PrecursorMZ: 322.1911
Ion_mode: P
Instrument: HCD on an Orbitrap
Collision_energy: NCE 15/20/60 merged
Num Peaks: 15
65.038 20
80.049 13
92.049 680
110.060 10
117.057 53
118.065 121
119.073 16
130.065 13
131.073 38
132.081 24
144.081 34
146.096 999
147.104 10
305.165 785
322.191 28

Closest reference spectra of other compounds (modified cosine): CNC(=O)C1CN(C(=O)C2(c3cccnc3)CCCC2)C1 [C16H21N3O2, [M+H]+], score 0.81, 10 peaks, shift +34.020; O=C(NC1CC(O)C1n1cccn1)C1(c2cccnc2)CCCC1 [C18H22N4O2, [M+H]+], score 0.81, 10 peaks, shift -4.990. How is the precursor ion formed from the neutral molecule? [M+H]+. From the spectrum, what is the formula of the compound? C20H23N3O. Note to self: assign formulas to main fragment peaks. 305.165 C20H21N2O+; 146.096 C10H12N+; 144.081 C10H10N+; 131.073 C9H9N+; 118.065 C8H8N+; 117.057 C8H7N+; 92.049 C6H6N+. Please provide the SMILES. NC1c2ccccc2CC1NC(=O)C1(c2cccnc2)CCCC1.
